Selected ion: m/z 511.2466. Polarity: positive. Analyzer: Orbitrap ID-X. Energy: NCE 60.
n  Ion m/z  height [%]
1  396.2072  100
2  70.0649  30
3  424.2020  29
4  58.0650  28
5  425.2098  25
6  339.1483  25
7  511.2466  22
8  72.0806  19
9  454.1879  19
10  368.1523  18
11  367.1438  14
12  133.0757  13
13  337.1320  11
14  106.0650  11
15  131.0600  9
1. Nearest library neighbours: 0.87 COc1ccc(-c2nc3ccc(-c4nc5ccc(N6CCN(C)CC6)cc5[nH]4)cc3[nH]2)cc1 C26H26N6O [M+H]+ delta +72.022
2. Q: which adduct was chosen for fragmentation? [M+H]+
3. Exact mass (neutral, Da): 510.2379
4. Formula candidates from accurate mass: C27H35N4O4P (-0.5 ppm), C19H28F6N10 (-1.8 ppm), C29H30N6O3 (+2.7 ppm), C16H39ClN6O10 (-4.5 ppm); 147 CHNOPSFCl formulas within 5 ppm
5. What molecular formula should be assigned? C29H30N6O3
6. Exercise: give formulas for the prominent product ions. 72.0806 C4H10N+; 70.0649 C4H8N+; 58.0650 C3H8N+
7. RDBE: 18
8. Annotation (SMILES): CN1CCN(c2ccc3nc(-c4ccc5nc(-c6cccc(OCCCC(=O)O)c6)[nH]c5c4)[nH]c3c2)CC1
